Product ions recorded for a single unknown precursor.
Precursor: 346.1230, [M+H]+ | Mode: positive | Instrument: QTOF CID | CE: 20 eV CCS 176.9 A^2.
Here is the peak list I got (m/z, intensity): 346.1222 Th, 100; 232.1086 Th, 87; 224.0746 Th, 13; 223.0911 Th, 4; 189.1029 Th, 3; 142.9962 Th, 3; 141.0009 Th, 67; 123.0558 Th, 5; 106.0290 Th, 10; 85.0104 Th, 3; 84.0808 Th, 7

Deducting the [M+H]+ adduct from the precursor gives 346.1230 - 1.0073 = 345.1157 Da.
Taking C17H19N3O3S from the 72 candidates at 10 ppm (+2.9 ppm error, RDBE 10).
So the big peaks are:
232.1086 C12H14N3O2+, loss of C5H6OS
224.0746 C11H14NO2S+, loss of C6H6N2O
223.0911 C11H15N2OS+, loss of C6H5NO2
189.1029 C11H13N2O+, loss of C6H7NO2S
141.0009 C6H5O2S+, loss of C11H15N3O
123.0558 C6H7N2O+, loss of C11H13NO2S
106.0290 C6H4NO+, loss of C11H16N2O2S
85.0104 C4H5S+, loss of C13H15N3O3
84.0808 C5H10N+, loss of C12H10N2O3S; tetrahydropyridinium (piperidine type)
Assign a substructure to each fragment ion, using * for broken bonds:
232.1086 *C(=O)N1CCC(NC(=O)c2cccnc2)CC1
224.0746 *C1CCN(C(=O)c2ccc(SC)o2)CC1
189.1029 *CCC(CC*)NC(=O)c1cccnc1
141.0009 *C(=O)c1ccc(SC)o1
Note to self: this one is n1cccc(C(=O)NC2CCN(C(=O)c3ccc(SC)o3)CC2)c1, C17H19N3O3S.
